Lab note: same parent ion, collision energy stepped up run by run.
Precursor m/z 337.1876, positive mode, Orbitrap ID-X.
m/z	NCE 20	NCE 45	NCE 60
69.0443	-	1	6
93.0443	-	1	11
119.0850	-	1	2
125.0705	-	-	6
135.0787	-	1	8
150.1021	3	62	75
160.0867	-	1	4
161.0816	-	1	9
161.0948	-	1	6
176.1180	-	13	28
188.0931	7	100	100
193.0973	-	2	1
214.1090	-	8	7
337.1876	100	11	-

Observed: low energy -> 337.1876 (C17H21N8+) base peak; high energy -> 188.0931 (C9H10N5+) base peak.
Adduct	[M+H]+
Fragments	188.0931 C9H10N5+; 176.1180 C10H14N3+; 150.1021 C8H12N3+; 93.0443 C5H5N2+
Formula	C17H20N8
Smiles	CCc1cnc(N2CCN(c3cc(-n4cccn4)ncn3)CC2)nc1
